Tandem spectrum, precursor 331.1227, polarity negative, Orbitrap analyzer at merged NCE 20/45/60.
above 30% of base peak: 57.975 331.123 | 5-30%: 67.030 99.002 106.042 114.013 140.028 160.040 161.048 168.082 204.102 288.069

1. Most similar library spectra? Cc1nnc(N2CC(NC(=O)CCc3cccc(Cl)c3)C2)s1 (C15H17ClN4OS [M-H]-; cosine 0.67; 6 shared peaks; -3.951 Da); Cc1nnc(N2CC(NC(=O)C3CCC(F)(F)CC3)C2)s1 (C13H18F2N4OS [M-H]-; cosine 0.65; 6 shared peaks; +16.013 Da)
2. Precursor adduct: [M-H]-
3. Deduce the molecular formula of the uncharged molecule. C16H20N4O2S
4. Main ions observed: 204.102 C12H14NO2-; 160.040 C9H6NO2-; 140.028 C5H6N3S-; 99.002 C3H3N2S-; 67.030 C3H3N2-
5. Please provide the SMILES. c1cc(OC(C)C)ccc1C(=O)NC1CN(c2nnc(C)s2)C1
